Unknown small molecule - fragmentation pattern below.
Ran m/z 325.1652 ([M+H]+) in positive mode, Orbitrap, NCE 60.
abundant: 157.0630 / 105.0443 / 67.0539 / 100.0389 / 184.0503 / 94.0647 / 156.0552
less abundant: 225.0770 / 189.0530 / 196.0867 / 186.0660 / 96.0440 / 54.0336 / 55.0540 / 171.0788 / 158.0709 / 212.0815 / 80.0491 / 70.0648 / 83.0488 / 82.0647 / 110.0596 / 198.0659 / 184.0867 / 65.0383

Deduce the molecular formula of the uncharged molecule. C18H20N4O2. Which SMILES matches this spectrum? O=C(c1cnc(-c2ccccn2)nc1)N(CC1CCOC1)C1CC1.
